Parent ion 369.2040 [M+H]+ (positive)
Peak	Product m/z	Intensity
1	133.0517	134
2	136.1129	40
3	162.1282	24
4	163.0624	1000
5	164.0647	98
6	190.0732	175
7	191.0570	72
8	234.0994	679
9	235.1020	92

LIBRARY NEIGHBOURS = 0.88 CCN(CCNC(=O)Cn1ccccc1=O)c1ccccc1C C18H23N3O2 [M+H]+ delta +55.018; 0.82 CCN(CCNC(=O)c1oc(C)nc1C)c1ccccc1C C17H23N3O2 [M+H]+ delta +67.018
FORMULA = C19H24N6O2
SMILES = CCN(CCNC(=O)Cn1cnc2c(cnn2C)c1=O)c1ccccc1C
INSTRUMENT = Bruker timsTOF Pro 2
COLLISION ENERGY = 40 eV
CCS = 186.2
